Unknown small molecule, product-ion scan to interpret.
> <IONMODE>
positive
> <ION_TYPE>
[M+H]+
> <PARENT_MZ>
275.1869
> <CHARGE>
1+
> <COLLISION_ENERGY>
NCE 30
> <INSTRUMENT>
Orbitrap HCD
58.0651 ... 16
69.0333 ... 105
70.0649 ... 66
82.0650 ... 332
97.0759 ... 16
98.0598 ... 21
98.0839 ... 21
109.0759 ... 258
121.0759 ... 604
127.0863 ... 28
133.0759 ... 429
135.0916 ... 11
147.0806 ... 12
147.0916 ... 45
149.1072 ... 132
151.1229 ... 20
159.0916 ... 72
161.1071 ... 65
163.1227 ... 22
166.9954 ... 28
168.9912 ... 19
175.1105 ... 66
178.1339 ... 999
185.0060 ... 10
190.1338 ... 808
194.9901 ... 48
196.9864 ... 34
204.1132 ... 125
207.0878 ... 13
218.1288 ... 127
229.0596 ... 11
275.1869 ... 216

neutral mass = 274.1794
precursor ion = C15H23N4O+
fragments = 190.1338 C11H16N3+, 178.1339 C10H16N3+, 121.0759 C7H9N2+
formula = C15H22N4O
rdbe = 7
groups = amide, tertiary amine, aniline nitrogen, pyridine, piperazine
smiles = CN1CCN(c2ncccc2CNC(=O)C2CC2)CC1
